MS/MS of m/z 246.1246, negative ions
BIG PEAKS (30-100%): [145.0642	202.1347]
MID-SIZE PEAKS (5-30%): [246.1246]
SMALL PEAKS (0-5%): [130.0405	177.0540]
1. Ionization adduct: [M-H]-
2. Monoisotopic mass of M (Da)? 247.1321
3. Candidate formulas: C13H17N3O2 (-0.8 ppm), C8H18ClN7 (+2.7 ppm), C8H17F4N3O (+4.5 ppm)
4. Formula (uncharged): C13H17N3O2
5. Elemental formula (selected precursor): C13H16N3O2-
6. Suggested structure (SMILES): Cc1cc(C(=O)O)c2c(C)nn(C(C)(C)C)c2n1
7. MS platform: Orbitrap ID-X
8. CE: NCE 20/30/60 merged
